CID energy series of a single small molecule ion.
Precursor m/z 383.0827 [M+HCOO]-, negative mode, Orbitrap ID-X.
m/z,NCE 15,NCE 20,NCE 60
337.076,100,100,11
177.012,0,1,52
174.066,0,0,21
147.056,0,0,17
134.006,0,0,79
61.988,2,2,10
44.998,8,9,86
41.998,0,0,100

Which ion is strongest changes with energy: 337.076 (C17H13N4O2S-) at the low end, 41.998 (CNO-) at the high end.
FRAGMENTS	337.076 C17H13N4O2S-; 177.012 C8H5N2OS-; 174.066 C9H8N3O-; 147.056 C8H7N2O-; 134.006 C7H4NS-; 41.998 CNO-
FORMULA	C17H14N4O2S
SMILES	c1(C(=O)NCc2ccc(-c3ccnn3C)o2)ccc2ncsc2c1
